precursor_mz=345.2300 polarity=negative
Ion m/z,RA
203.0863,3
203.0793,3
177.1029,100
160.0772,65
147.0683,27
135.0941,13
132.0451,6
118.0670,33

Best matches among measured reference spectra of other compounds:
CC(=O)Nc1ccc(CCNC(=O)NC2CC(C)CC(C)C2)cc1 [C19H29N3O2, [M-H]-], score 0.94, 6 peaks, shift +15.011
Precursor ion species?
[M-H]-
Neutral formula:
C19H30N4O2
Identify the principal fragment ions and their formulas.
177.1029 C10H13N2O-, 160.0772 C10H10NO-, 135.0941 C8H11N2-, 132.0451 C8H6NO-, 118.0670 C8H8N-
Loss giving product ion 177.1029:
C9H16N2O
Structural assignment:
CC(=O)Nc1ccc(CCNC(=O)NCCN2CCCCC2C)cc1
Which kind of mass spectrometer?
Bruker timsTOF Pro 2
Energy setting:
40 eV
CCS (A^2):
184.2
